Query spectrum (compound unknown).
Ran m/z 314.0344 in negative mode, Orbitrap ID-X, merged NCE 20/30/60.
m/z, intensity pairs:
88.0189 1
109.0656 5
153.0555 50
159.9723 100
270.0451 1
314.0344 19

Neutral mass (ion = [M-H]-): 314.0344 + 1.0073 = 315.0417 Da.
formula_candidates=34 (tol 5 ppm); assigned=C14H15Cl2NO3; error=-3.9 ppm; rdbe=7
Proposed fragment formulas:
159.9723 C6H4Cl2N-, loss of C8H10O3
153.0555 C8H9O3-, loss of C6H5Cl2N
109.0656 C7H9O-, loss of C7H5Cl2NO2
Bond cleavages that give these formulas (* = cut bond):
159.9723 *Nc1cc(Cl)cc(Cl)c1
153.0555 *C(=O)C1CCCCC1C(=O)O
The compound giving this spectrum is (1R,2S)-VU0155041, C14H15Cl2NO3, SMILES O=C(O)C1CCCCC1C(=O)Nc1cc(Cl)cc(Cl)c1.
A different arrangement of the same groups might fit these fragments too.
